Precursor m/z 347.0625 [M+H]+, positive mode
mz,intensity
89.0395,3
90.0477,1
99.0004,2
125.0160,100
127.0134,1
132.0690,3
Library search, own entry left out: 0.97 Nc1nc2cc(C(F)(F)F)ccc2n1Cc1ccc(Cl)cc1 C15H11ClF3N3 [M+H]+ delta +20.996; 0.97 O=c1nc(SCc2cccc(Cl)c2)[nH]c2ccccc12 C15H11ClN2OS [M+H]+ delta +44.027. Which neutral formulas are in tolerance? C17H15ClN2O2S (+2.7 ppm), C12H15FN4O3S2 (-5.0 ppm), C10H9F3N8OS (-5.7 ppm), C16H12FN2O4P (+9.7 ppm), C10H14N6O4S2 (+9.9 ppm); 125 CHNOPSFCl formulas within 10 ppm. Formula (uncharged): C17H15ClN2O2S. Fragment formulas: 132.0690 C8H8N2+, 125.0160 C7H6Cl+, 89.0395 C7H5+. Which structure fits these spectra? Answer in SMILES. Cc1cccc(-c2noc(CS(=O)Cc3ccccc3Cl)n2)c1. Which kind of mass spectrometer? Bruker timsTOF Pro 2. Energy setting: 40 eV. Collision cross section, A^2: 170.5.
